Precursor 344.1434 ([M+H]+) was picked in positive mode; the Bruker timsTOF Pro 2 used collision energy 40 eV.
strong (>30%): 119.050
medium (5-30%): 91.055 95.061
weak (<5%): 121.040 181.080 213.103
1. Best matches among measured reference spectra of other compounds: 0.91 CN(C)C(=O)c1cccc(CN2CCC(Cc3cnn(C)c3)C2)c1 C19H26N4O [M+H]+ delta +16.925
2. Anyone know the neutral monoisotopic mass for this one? 343.1354
3. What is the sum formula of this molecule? C18H21N3O2S
4. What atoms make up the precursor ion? C18H22N3O2S+
5. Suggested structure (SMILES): c1ccc(C)cc1C(=O)NC(CCSC)C(=O)Nc1cccnc1
